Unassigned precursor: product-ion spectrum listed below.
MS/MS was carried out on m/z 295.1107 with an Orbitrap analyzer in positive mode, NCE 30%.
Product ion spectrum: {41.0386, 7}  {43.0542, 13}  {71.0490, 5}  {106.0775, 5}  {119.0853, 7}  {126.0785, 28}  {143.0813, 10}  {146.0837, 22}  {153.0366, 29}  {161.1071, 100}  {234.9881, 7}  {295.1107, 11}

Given [M+H]+, one obtains M = 295.1107 - 1.0073 = 294.1034 Da.
Entry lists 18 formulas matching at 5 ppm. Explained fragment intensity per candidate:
C14H18N2O3S -1.3 ppm, 97%
C15H11FN6 +1.7 ppm, 66%
C12H12F2N6O -2.2 ppm, 80%
C8H19N6O2PS +2.2 ppm, 97%
Rather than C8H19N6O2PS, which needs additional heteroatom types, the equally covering C14H18N2O3S is selected (-1.3 ppm, RDBE 7).
Breaking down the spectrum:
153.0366 C8H9OS+, loss of C6H10N2O2
126.0785 C6H10N2O+, loss of C8H9O2S
106.0775 C8H10+, loss of C6H9N2O3S
43.0542 C3H7+, loss of C11H12N2O3S
41.0386 C3H5+, loss of C11H14N2O3S
Candidate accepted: Cc1ccc(S(=O)(=O)Cc2noc(C(C)C)n2)cc1C, C14H18N2O3S.
